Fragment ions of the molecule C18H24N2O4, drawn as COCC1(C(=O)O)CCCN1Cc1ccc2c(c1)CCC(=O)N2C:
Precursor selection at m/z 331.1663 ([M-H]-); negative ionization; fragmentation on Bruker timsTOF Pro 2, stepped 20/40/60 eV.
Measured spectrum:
Masse 158.0616, Int. 2 "C10H8NO-";
Masse 160.0771, Int. 11 "C10H10NO-";
Masse 172.0767, Int. 3 "C11H10NO-";
Masse 173.0847, Int. 3 "C11H11NO-";
Masse 253.1349, Int. 5 "C16H17N2O-";
Masse 255.1510, Int. 69 "C16H19N2O-";
Masse 299.1401, Int. 2 "C17H19N2O3-";
Masse 331.1671, Int. 100 "C18H23N2O4-"
